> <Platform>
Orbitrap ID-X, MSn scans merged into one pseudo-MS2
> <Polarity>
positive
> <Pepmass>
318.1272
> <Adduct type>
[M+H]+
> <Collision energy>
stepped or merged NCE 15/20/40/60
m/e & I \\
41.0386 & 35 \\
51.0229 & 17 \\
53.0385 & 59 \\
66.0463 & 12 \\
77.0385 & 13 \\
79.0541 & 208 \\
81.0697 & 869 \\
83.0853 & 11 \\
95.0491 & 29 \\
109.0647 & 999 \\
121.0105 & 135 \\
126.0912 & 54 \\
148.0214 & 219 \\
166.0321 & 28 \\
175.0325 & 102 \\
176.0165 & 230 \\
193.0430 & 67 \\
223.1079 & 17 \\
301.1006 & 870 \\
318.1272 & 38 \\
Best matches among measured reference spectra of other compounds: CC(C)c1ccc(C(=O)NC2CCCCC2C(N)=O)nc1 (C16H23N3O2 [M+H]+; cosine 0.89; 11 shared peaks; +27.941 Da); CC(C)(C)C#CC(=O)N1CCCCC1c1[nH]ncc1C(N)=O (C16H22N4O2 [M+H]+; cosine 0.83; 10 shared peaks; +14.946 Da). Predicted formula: C16H19N3O2S. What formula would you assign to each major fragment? 301.1006 C16H17N2O2S+, 109.0647 C7H9O+, 81.0697 C6H9+. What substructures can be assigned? amide, benzene ring. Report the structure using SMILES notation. NC(=O)C1CCCCC1NC(=O)Cc1nsc2ccccc12.
